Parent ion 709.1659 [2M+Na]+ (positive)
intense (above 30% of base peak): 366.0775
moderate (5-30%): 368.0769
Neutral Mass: 343.0878
Formula: C18H17NO4S
Precursor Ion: C36H34N2NaO8S2+
Instrument: Bruker timsTOF Pro 2
Collision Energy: 40 eV
Ccs: 248.9
